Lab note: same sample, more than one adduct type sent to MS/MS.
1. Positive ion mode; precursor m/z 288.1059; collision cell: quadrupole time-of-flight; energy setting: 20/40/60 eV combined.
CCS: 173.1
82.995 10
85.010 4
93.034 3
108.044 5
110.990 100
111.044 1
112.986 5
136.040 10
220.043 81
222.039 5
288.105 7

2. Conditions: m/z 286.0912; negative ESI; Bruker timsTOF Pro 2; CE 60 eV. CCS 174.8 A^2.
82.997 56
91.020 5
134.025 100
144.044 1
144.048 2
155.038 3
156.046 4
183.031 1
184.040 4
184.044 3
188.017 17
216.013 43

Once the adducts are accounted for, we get 287.0986 from 288.1059 as [M+H]+, 287.0985 from 286.0912 as [M-H]-.
1. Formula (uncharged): C16H17NO2S
2. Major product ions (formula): from the [M+H]+ precursor, 220.043 C11H10NO2S+; 136.040 C7H6NO2+; 110.990 C5H3OS+; 108.044 C6H6NO+; 82.995 C4H3S+
3. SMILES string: O=C(Nc1cccc(OC2CCCC2)c1)c1ccsc1
